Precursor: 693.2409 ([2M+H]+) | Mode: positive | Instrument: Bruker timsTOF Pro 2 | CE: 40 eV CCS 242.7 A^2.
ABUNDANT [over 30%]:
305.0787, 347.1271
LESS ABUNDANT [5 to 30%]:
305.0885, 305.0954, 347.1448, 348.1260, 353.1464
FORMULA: C12H21F3N2O4S
